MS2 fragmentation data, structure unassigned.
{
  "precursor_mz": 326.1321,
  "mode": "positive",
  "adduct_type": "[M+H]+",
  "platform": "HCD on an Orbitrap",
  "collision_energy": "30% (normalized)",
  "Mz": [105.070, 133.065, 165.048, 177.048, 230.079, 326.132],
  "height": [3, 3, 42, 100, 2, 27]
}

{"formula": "C18H19N3OS", "smiles": "O=C(CCc1ccccc1)NCc1cc(-c2cccs2)nn1C"}
